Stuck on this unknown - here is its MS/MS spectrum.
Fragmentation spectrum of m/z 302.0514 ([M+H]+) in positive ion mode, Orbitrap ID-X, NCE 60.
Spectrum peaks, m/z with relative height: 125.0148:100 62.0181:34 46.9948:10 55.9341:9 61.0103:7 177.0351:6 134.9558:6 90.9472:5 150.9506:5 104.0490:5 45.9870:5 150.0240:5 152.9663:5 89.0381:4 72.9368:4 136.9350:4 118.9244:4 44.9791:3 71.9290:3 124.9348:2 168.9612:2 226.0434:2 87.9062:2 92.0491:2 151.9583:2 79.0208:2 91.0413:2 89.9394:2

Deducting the [M+H]+ adduct from the precursor gives 302.0514 - 1.0073 = 301.0441 Da.
Even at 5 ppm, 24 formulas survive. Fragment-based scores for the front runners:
C15H12ClN3S +0.3 ppm, 77%
C10H9F2N5O2S -1.3 ppm, 78%
C11H13FN3O2PS -3.0 ppm, 79%
C9H13F2NO6S +3.2 ppm, 79%
Fragment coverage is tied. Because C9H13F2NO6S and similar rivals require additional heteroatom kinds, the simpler C15H12ClN3S is chosen (+0.3 ppm; RDBE 11).
Proposed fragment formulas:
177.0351 C8H7N3S+, loss of C7H6Cl
125.0148 C7H6Cl+, loss of C8H7N3S; chlorobenzyl
89.0381 C7H5+, loss of C8H8ClN3S
46.9948 CH3S+, loss of C14H10ClN3
45.9870 CH2S+, loss of C14H11ClN3
Cleaved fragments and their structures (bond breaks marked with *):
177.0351 *Sc1ncn(-c2ccccc2)n1
125.0148 *Cc1cccc(Cl)c1
89.0381 *Cc1cccc(*)c1
So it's Clc1cccc(CSc2ncn(-c3ccccc3)n2)c1, which fits C15H12ClN3S.
